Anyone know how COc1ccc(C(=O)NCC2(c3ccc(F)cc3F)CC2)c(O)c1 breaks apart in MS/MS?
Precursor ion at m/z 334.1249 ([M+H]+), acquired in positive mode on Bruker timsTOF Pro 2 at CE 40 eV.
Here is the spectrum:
95.0498 / 6
123.0446 / 2
127.0362 / 23
139.0360 / 8
147.0612 / 2
151.0399 / 100
167.0674 / 9
184.0934 / 4
